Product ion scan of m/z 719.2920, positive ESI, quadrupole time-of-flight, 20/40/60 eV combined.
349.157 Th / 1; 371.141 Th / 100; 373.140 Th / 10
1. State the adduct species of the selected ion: [2M+Na]+
2. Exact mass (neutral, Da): 348.1508
3. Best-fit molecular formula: C18H24N2O3S
